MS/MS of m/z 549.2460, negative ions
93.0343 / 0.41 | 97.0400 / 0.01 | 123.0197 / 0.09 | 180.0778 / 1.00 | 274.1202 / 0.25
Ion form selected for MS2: [2M-H]-. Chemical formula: C14H17N3O3. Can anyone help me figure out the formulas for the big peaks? 274.1202 C14H16N3O3-, 180.0778 C8H10N3O2-, 123.0197 C5H3N2O2-, 93.0343 C6H5O-. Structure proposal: Cc1n[nH]c(C(=O)NC(C)COc2ccccc2)c1O. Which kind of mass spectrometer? Bruker timsTOF Pro 2. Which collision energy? 40 eV. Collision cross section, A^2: 233.0.
